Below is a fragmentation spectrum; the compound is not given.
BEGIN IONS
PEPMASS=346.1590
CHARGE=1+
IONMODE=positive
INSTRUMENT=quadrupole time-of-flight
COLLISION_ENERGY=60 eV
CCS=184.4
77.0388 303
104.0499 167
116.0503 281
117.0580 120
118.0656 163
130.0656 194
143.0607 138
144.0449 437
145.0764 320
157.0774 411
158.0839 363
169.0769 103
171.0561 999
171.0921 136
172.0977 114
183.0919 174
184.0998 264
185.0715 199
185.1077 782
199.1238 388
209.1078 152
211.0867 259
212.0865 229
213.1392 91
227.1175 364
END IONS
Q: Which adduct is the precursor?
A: [M+H]+
Q: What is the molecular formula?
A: C18H23N3O2S
Q: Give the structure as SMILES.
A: c1cccc(-n2cc(C(=O)N3CCS(=O)CC3)c(C(C)(C)C)n2)c1
